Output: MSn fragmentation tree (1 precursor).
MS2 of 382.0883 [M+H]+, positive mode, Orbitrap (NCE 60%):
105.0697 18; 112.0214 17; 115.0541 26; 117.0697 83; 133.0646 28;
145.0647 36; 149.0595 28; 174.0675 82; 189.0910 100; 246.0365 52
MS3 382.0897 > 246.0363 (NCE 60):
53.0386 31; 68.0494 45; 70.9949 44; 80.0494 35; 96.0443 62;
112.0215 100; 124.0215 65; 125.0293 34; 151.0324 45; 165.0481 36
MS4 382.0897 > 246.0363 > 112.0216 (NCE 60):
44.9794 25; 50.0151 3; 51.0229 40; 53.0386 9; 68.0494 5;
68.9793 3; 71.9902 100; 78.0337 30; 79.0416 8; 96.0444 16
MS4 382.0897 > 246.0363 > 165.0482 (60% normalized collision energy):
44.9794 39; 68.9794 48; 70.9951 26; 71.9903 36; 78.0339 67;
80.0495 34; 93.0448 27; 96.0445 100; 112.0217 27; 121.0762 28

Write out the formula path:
C16H20N3O4S2+ -(C8H8O2)-> C8H12N3O2S2+ -(H3NO2S)-> C8H9N2S+
Which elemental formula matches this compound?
C16H19N3O4S2
Can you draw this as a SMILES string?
Cc1nc(N2CCCC2c2ccc3c(c2)OCCO3)sc1S(N)(=O)=O
